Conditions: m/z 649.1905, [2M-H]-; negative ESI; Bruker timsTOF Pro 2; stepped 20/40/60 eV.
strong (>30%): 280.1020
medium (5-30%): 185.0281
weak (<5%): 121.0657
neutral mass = 325.0984
formula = C15H19NO5S
precursor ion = C30H37N2O10S2-
fragments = 280.1020 C14H18NO3S-; 185.0281 C8H9O3S-
smiles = C(=O)(O)Cc1cc(OC)ccc1S(=O)(=O)N1CC=C(C)CC1
